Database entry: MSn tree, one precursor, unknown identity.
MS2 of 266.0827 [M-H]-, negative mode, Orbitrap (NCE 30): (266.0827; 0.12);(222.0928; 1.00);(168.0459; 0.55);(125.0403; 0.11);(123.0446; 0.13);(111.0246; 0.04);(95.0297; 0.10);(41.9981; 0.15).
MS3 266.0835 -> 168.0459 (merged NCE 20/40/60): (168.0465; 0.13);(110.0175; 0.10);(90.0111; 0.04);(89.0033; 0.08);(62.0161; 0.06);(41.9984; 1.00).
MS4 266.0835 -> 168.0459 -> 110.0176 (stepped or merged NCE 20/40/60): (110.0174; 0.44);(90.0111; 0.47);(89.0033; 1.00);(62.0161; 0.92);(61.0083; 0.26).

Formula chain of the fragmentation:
C13H13FNO4- -(C2H7FO3)-> C11H6NO-
Elemental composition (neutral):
C13H14FNO4
Structure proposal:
COc1cc(C(=O)N2CCC(C(=O)O)C2)ccc1F
